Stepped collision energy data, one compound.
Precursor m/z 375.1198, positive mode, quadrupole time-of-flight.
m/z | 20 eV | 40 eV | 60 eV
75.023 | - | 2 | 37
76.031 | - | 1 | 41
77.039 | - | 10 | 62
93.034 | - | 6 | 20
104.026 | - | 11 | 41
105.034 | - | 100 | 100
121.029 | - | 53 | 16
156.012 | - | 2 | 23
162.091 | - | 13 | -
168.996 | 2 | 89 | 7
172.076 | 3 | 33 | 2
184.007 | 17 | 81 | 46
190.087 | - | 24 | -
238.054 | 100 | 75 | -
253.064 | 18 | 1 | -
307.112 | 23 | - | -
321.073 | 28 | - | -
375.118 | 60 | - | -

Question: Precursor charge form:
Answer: [M+H]+
Question: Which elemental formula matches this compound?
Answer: C16H20F2N2O4S
Question: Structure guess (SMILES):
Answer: O=C(c1cccc(S(=O)(=O)NCC2CC2)c1)N1CCC(OC(F)F)C1
